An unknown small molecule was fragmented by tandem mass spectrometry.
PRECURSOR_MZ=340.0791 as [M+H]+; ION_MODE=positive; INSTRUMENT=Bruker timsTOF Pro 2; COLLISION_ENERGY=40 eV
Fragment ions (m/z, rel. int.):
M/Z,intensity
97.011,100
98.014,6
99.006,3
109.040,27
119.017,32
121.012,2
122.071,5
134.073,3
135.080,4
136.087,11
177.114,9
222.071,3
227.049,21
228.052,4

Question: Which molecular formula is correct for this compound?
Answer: C14H17N3O3S2
Question: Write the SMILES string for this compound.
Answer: Cc1c(C(=O)NCc2ccsc2)cnn1C1CCS(=O)(=O)C1
